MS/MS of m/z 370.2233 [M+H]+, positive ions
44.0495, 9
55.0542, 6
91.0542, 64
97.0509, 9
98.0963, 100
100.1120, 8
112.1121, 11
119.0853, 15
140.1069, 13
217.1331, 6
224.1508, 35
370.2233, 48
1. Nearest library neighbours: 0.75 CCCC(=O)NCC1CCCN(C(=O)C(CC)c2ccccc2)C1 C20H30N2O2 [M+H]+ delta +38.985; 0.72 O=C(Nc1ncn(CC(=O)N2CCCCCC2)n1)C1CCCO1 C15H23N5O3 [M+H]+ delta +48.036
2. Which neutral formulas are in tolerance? C17H31ClF3N3 (+0.4 ppm), C20H27N5O2 (-1.2 ppm), C17H33F2NO3S (+3.0 ppm), C17H28FN5O3 (-4.3 ppm); 17 CHNOPSFCl formulas within 5 ppm
3. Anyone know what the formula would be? C20H27N5O2
4. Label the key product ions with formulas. 224.1508 C10H18N5O+; 140.1069 C8H14NO+; 119.0853 C9H11+; 112.1121 C7H14N+; 98.0963 C6H12N+; 97.0509 C3H5N4+; 91.0542 C7H7+; 44.0495 C2H6N+
5. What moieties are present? amide; benzene ring
6. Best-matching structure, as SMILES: CCC(C(=O)Nc1ncn(CC(=O)N2CCCCCC2)n1)c1ccccc1
7. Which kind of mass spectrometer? Orbitrap ID-X
8. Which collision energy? stepped or merged NCE 20/45/60
